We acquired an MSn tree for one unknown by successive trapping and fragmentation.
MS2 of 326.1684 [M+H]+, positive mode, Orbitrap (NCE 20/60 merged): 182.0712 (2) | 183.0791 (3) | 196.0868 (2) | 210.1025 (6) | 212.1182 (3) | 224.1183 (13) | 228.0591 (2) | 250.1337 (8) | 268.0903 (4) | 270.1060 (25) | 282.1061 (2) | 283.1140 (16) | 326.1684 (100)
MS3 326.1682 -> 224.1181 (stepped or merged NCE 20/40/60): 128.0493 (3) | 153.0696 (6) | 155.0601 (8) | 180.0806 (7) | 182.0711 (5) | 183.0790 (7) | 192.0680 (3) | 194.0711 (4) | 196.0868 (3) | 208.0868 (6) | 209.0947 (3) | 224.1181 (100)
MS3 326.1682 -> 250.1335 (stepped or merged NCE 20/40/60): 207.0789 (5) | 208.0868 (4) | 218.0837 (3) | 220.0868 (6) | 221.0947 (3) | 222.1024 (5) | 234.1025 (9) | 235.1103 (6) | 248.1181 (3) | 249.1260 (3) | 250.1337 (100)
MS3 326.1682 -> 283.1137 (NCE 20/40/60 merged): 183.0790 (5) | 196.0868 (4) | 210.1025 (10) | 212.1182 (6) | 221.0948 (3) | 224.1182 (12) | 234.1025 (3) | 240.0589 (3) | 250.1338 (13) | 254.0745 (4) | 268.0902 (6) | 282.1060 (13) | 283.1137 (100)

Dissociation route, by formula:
C19H24N3S+ -(C3H7)-> C16H17N3S+
Candidate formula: C19H23N3S. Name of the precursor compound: 2-amino-4-(5-butylthiophen-2-yl)-6,7,8,9-tetrahydro-5H-cyclohepta[b]pyridine-3-carbonitrile. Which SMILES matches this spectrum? CCCCc1ccc(-c2c(C#N)c(N)nc3c2CCCCC3)s1.
